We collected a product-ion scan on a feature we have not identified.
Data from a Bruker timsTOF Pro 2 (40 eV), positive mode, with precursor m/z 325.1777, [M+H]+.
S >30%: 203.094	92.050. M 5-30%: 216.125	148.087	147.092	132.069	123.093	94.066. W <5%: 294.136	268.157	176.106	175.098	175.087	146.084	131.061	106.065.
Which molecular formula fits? C17H20N6O. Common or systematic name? N,1',3',5'-tetramethyl-N-[(pyridin-3-yl)methyl]-1H,1'H-[3,4'-bipyrazole]-5-carboxamide. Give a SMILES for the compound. n1c(C)c(-c2cc(C(=O)N(C)Cc3cccnc3)[nH]n2)c(C)n1C.
